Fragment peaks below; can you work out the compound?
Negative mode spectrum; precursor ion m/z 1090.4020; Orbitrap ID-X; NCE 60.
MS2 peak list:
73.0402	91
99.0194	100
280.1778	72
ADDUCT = [M+Cl]-
FORMULA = C46H65N13O12S2
NAME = Lypressin
SMILES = NCCCCC(NC(=O)C1CCCN1C(=O)C1CSSCC(N)C(=O)NC(Cc2ccc(O)cc2)C(=O)NC(Cc2ccccc2)C(=O)NC(CCC(N)=O)C(=O)NC(CC(N)=O)C(=O)N1)C(=O)NCC(N)=O
